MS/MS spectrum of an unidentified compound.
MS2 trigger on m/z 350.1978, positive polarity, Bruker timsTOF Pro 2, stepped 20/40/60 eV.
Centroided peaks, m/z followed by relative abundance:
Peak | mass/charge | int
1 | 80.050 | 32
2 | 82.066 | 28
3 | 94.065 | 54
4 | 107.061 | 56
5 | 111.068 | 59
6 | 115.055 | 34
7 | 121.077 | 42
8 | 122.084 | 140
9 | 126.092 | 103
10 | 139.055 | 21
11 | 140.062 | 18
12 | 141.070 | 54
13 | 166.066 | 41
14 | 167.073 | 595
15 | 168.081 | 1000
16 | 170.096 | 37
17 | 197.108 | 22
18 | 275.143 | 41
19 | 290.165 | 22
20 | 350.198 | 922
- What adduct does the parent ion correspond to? [M+H]+
- Assigned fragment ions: 168.081 C12H10N+, 167.073 C12H9N+, 122.084 C7H10N2+
- Formula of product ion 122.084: C7H10N2+
- Empirical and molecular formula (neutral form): C20H23N5O
- What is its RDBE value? 12
- Propose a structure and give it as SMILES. COC1CN(Cc2cccc(-c3cccnc3)c2)CC1c1cn(C)nn1
